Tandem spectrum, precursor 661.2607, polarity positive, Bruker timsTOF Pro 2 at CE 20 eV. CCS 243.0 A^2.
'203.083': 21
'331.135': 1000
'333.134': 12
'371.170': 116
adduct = [2M+H]+
formula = C15H18N6OS
